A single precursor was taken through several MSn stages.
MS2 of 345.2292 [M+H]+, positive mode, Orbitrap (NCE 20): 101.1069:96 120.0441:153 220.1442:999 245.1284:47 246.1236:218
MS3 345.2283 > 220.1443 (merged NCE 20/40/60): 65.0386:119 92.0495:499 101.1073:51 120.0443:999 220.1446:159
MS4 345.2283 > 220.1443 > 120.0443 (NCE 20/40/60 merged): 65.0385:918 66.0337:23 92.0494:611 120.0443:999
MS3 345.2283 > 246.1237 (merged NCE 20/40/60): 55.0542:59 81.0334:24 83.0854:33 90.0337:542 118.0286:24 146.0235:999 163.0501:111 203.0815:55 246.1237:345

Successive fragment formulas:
C19H29N4O2+ -(C7H11NO)-> C12H18N3O+ -(C5H12N2)-> C7H6NO+
C19H29N4O2+ -(C6H13N)-> C13H16N3O2+
formula	C19H28N4O2
smiles	CN1CCN(C(=O)c2ccccc2NC(=O)NC2CCCCC2)CC1
name	N-cyclohexyl-N'-{2-[(4-methyl-1-piperazinyl)carbonyl]phenyl}urea
